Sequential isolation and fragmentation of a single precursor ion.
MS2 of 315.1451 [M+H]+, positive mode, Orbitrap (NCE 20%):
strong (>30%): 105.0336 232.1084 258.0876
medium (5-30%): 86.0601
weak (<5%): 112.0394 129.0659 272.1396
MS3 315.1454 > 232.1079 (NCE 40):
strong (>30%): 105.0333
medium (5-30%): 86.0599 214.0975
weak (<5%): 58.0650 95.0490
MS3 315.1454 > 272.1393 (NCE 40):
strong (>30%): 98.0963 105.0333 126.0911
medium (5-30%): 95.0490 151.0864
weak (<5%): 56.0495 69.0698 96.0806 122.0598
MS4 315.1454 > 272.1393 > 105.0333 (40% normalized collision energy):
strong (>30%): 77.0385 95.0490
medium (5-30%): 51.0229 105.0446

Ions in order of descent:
C16H19N4O3+ -(C4H5NO)-> C12H14N3O2+
C16H19N4O3+ -(CHNO)-> C15H18N3O2+
{"formula": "C16H18N4O3", "smiles": "O=C(NC1CC1)N1CCOC(c2noc(-c3ccccc3)n2)C1"}
